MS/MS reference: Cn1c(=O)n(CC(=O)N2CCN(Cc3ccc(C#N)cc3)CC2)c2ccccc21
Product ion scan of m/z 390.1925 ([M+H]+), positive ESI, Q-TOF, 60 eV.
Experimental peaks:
|Mass|rel_int|
|---|---|
|161.072|1.00|
|133.077|0.47|
|92.050|0.11|
|116.050|0.03|
CCS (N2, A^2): 195.2
